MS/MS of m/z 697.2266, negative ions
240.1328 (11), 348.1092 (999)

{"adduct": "[2M-H]-", "formula": "C18H15N5O3", "precursor_ion": "C36H29N10O6-", "fragments": "348.1092 C18H14N5O3-", "rdbe": "14", "instrument": "Bruker timsTOF Pro 2", "collision_energy": "20 eV", "ccs": "269.0"}
